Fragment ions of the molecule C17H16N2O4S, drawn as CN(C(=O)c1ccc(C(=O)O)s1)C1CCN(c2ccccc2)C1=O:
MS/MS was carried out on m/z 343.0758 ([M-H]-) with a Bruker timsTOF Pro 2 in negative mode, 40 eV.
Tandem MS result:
+++ [above 30% of base peak]: 82.996 [C4H3S-]; 140.017 [C6H6NOS-]; 179.004 [C8H5NO2S-]; 193.020 [C9H7NO2S-]. ++ [5-30%]: 177.998 [C8H4NO2S-]; 192.014 [C9H6NO2S-]; 226.030; 299.086 [C16H15N2O2S-].
CCS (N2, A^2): 196.1
